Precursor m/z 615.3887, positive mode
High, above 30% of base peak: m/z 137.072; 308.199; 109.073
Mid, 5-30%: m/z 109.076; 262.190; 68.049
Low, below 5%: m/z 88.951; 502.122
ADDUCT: [2M+H]+
FORMULA: C16H25N3O3
FRAGMENTS: 262.190 C15H24N3O+, 137.072 C7H9N2O+, 109.076 C6H9N2+
GROUPS: carboxylic acid, amide, pyrazole
SMILES: C1CCCC(CC(NC(=O)Cc2c(C)n[nH]c2C)C(=O)O)C1
INSTRUMENT: Bruker timsTOF Pro 2
COLLISION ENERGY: 60 eV
CCS: 254.8
